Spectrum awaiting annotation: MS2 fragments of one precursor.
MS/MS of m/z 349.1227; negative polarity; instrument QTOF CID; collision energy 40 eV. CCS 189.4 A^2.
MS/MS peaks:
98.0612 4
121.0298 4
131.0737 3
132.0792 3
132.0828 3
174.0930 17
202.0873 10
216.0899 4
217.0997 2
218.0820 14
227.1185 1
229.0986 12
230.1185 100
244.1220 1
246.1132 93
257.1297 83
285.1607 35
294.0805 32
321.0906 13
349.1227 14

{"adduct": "[M-H]-", "formula": "C17H22N2O4S", "smiles": "c1(S(=O)(=O)NC2CC2)ccc(C(=O)N2CCOCC23CCC3)cc1"}
